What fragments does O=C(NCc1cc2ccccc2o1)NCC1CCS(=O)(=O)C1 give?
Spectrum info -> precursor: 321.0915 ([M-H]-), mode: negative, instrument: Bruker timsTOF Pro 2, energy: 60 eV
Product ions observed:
119.050: 100 "C8H7O-" | 63.962: 47 "O2S-" | 146.062: 15 "C9H8NO-"
CCS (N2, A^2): 169.4
